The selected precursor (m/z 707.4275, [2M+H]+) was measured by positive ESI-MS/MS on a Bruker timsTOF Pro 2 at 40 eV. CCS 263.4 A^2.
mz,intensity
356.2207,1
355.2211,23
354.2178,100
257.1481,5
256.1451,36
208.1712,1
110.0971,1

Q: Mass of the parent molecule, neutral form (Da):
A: 353.2103
Q: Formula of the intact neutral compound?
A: C21H27N3O2
Q: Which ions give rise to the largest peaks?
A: 354.2178 C21H28N3O2+; 256.1451 C15H18N3O+
Q: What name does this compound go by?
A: 1-[(3aS,6aS)-3a-(3-phenyl-1,2,4-oxadiazol-5-yl)-octahydrocyclopenta[c]pyrrol-2-yl]-2-ethylbutan-1-one
Q: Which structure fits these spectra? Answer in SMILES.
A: CCC(CC)C(=O)N1CC2CCCC2(c2nc(-c3ccccc3)no2)C1
